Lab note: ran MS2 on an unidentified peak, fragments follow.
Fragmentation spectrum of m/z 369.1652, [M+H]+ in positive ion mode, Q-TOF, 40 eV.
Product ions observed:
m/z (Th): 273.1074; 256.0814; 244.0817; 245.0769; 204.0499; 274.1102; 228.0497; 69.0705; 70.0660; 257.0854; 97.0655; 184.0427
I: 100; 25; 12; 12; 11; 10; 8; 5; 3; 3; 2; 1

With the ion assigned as [M+H]+, the free molecule has mass 369.1652 - 1.0073 = 368.1579.
Elemental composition C16H19F3N6O (+1.8 ppm, RDBE 9), picked from 81 formulas within 10 ppm.
Fragments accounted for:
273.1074 C10H12F3N6+, loss of C6H8O
256.0814 C10H9F3N5+, loss of C6H11NO
244.0817 C9H9F3N5+, loss of C7H11NO
228.0497 C8H5F3N5+, loss of C8H15NO
204.0499 C6H5F3N5+, loss of C10H15NO
Annotation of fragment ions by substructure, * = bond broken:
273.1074 *N1CCC(Nc2nc(C(F)(F)F)nc3[nH]cnc23)C1
256.0814 *CCC(C*)Nc1nc(C(F)(F)F)nc2[nH]cnc12
204.0499 *Nc1nc(C(F)(F)F)nc2[nH]cnc12
Solution: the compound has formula C16H19F3N6O and SMILES O=C(C1CCCC1)N1CCC(Nc2nc(C(F)(F)F)nc3[nH]cnc23)C1.
